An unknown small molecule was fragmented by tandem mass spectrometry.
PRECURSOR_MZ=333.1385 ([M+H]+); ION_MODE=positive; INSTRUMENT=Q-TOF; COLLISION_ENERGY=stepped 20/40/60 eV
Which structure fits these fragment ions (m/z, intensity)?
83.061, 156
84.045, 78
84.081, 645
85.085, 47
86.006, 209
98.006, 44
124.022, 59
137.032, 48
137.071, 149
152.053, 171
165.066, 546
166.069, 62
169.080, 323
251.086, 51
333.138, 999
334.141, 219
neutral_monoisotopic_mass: 332.1307. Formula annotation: C16H20N4O2S. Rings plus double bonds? 9. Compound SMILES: O=C(CCc1nc(C2CC2)no1)N1CCCCC1c1nccs1.
